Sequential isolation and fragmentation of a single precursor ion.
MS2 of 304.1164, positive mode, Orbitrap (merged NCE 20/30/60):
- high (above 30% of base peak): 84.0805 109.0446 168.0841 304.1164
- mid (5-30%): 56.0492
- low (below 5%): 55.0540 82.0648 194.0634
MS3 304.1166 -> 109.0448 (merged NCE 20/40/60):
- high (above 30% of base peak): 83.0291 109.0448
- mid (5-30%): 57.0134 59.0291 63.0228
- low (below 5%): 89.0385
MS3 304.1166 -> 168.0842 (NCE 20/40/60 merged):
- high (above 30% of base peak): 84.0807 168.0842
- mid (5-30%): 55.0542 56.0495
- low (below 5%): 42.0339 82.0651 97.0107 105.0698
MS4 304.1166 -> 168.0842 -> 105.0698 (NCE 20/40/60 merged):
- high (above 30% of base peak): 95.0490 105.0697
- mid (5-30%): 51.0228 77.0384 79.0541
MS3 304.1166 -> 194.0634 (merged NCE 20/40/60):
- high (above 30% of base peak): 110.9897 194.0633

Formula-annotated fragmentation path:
C17H19FNOS+ -(C10H13NOS)-> C7H6F+
C17H19FNOS+ -(C8H5FO)-> C9H14NS+
C17H19FNOS+ -(C7H7F)-> C10H12NOS+
Name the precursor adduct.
[M+H]+
What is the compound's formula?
C17H18FNOS
Molecular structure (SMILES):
O=C(Cc1ccc(F)cc1)N1CCC(c2ccsc2)CC1
